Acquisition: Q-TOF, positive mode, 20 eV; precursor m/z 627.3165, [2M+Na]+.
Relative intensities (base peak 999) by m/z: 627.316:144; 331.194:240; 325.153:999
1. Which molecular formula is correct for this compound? C17H22N2O3
2. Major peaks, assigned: 325.153 C17H22N2NaO3+
